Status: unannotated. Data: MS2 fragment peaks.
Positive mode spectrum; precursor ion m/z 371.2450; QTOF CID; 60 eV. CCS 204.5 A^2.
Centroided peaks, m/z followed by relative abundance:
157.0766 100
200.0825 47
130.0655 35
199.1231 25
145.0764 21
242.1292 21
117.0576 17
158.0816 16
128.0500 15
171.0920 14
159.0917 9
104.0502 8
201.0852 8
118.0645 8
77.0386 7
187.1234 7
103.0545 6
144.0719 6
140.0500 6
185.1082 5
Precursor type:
[M+H]+
Calculate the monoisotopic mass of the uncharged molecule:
370.2369
Can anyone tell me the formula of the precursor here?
C21H31N4O2+
Fragment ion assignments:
200.0825 C11H10N3O+; 199.1231 C13H15N2+; 157.0766 C10H9N2+
Determine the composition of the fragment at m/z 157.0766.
C10H9N2+
Going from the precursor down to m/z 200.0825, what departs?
C10H21NO
Marker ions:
77.0386 = phenyl
What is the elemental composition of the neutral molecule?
C21H30N4O2
Unsaturation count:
9
Which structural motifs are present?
urea; benzene ring; pyrazole
Identify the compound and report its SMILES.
CC(C)c1nn(-c2ccccc2)cc1CNC(=O)NC1CCOC(C)(C)C1
